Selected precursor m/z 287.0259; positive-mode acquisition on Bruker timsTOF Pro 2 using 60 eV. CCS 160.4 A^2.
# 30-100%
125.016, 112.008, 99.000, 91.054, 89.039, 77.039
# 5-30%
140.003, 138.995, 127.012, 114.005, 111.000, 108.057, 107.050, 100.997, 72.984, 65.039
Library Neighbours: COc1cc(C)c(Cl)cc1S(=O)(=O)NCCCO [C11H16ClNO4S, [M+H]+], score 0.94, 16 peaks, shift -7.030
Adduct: [M+H]+
Neutral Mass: 286.0179
Formula: C11H11ClN2O3S
Precursor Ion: C11H12ClN2O3S+
Fragments: 138.995 C7H4ClO+, 125.016 C7H6Cl+, 91.054 C7H7+, 89.039 C7H5+, 77.039 C6H5+
Smiles: COc1cc(C)c(Cl)cc1S(=O)(=O)n1ccnc1
Name: 1-(5-chloro-2-methoxy-4-methylbenzenesulfonyl)-1H-imidazole
